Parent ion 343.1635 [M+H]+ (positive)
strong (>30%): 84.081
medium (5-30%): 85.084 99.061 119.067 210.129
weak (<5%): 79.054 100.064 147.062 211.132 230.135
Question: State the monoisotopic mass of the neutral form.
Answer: 342.1555
Question: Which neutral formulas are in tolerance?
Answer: C12H27FN4O2S2 (+0.8 ppm), C17H21F3N2O2 (+2.1 ppm), C12H19F5N6 (-8.5 ppm); 57 CHNOPSFCl formulas within 10 ppm
Question: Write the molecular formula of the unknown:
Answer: C17H21F3N2O2
Question: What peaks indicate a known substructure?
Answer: 84.081 = tetrahydropyridinium (piperidine type)
Question: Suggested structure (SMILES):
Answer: O=C(C1CCCC(F)(F)C1)N1CCCC(Oc2ncccc2F)C1
Question: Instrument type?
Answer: Bruker timsTOF Pro 2
Question: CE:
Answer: 40 eV
Question: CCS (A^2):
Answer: 176.2
